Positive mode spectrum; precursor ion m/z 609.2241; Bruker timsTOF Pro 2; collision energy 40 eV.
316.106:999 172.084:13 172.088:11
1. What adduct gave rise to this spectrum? [2M+Na]+
2. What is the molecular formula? C17H15N3O2
3. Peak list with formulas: 316.106 C17H15N3NaO2+
4. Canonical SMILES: Cn1c(COC(=O)c2ccccc2)nnc1-c1ccccc1
